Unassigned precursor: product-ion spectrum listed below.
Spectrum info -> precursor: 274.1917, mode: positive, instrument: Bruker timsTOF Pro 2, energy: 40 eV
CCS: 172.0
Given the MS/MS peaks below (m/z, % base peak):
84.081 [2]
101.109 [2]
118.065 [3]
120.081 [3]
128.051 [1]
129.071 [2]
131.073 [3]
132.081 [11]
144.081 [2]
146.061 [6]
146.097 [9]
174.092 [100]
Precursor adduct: [M+H]+. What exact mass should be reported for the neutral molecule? 273.1841. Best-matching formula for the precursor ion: C16H24N3O+. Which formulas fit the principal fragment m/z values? 174.092 C11H12NO+, 146.097 C10H12N+, 146.061 C9H8NO+, 132.081 C9H10N+, 131.073 C9H9N+. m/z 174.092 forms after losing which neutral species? C5H12N2. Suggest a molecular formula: C16H23N3O. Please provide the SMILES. C1CNCC1CNC(C)c1ccc2c(c1)CCC(=O)N2.
